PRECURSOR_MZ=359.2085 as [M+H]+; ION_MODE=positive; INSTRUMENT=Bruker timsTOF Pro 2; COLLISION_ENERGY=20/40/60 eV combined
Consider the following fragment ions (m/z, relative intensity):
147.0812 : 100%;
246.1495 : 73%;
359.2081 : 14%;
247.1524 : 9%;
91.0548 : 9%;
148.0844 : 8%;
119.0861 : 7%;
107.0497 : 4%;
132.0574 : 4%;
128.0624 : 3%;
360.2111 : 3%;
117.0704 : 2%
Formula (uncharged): C19H26N4O3. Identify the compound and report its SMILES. CCn1c(C2CC(OC)CN2CCc2ccc3c(c2)CCO3)n[nH]c1=O.
